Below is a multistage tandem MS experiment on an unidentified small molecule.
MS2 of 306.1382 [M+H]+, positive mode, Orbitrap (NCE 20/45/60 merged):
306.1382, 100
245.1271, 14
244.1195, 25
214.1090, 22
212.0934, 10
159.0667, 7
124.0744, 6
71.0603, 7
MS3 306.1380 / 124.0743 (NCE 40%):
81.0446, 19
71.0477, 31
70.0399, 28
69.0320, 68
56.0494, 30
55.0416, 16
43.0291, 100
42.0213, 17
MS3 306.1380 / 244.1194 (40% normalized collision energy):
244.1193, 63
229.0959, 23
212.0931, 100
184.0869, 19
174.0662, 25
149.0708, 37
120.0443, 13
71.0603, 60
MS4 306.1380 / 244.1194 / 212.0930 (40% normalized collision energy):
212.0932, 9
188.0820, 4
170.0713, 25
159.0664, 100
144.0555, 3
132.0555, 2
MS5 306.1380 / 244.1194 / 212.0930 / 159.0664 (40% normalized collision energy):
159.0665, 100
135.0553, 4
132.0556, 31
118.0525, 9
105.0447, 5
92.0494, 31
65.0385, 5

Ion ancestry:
C14H20N5OS+, minus C9H12NOS gives C5H8N4+
C14H20N5OS+, minus C2H6S gives C12H14N5O+, minus CH4O gives C11H10N5+, minus C3H3N gives C8H7N4+
formula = C14H19N5OS
smiles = CCSC(C)c1nc(N)nc(Nc2ccccc2OC)n1
name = 6-[1-(ethylsulfanyl)ethyl]-N-(2-methoxyphenyl)-1,3,5-triazine-2,4-diamine
